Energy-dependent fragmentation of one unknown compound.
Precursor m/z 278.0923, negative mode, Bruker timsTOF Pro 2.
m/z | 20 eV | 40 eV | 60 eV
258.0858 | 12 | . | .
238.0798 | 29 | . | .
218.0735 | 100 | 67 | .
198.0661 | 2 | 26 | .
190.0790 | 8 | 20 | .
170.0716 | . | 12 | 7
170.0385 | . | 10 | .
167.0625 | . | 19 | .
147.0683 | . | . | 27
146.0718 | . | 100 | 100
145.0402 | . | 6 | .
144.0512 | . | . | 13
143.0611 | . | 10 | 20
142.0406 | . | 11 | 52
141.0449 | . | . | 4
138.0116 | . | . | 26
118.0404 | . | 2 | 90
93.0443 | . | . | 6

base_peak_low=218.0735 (C11H9FN3O-); base_peak_high=146.0718 (C8H8N3-)
ADDUCT	[M-H]-
FRAGMENTS	258.0858 C11H11F3N3O-, 238.0798 C11H10F2N3O-, 218.0735 C11H9FN3O-, 198.0661 C6H8F4N3-, 190.0790 C10H9FN3-, 146.0718 C8H8N3-, 118.0404 C6H4N3-
FORMULA	C11H13F4N3O
SMILES	n1[nH]c(C(=O)NCC(F)(F)C(F)F)c2c1CCCC2
